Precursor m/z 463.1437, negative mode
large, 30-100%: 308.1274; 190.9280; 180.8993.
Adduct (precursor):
[M+Cl]-
Neutral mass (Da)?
428.1736
MolecularFormula:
C26H24N2O4
Index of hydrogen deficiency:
16
Which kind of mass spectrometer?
Orbitrap ID-X
Which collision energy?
NCE 20%
